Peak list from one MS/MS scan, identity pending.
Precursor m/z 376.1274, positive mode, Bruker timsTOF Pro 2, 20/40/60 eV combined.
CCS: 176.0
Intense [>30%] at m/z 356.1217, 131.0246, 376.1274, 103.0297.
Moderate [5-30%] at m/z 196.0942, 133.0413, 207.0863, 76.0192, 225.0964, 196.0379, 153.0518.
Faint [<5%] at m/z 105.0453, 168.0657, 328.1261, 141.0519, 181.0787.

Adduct [M+H]+ -> M = 376.1274 - 1.0073 = 375.1201 Da
Accurate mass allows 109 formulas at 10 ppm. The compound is C19H16F3N3O2 (+1.8 ppm, 12 rings plus double bonds).
Peak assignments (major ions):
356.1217 C19H16F2N3O2+, loss of hydrogen fluoride (FH)
328.1261 C18H16F2N3O+, loss of CHFO
225.0964 C12H13F2NO+, loss of C7H4FN2O
196.0379 C10H5F3N+, loss of C9H12N2O2
The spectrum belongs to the C19H16F3N3O2 compound CC1COC(c2cccc(C(F)(F)F)c2)CN1C(=O)c1cnccc1C#N.
